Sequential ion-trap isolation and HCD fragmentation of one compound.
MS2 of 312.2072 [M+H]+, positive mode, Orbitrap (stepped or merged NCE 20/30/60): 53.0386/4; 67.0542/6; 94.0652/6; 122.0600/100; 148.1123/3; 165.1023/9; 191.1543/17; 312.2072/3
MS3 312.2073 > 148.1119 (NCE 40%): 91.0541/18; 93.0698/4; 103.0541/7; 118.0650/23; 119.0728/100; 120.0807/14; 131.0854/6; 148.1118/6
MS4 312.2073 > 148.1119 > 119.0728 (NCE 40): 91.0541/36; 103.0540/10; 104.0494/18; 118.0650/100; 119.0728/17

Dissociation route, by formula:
C19H26N3O+ -(C9H12N2O)-> C10H14N+ -(C2H5)-> C8H9N+
What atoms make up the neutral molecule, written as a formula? C19H25N3O. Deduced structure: CCc1ccc(C2CN(C(=O)c3cc(C)[nH]c3C)CCN2)cc1.
